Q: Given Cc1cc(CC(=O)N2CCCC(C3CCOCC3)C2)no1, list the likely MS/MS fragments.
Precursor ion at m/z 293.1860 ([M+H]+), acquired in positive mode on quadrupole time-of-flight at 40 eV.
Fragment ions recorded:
ABUNDANT (>30%): 96.045, 170.154 | LESS ABUNDANT (5-30%): 79.054, 81.070, 84.081, 91.055, 93.070, 107.086, 109.101, 124.040, 124.112, 152.143 | LOW ABUNDANCE (<5%): 67.055, 70.065, 95.086, 112.076, 123.117, 135.117, 168.138
CCS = 172.3
